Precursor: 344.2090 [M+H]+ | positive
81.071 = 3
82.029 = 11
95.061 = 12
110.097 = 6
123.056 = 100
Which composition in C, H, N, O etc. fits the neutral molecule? C18H25N5O2. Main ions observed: 123.056 C6H7N2O+; 110.097 C7H12N+; 95.061 C5H7N2+; 82.029 C4H4NO+; 81.071 C6H9+. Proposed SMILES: N1(C(=O)c2nc(C)[nH]c2C)CC2CCCC2(c2nc(C(C)C)no2)C1. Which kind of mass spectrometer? Bruker timsTOF Pro 2. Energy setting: 60 eV.
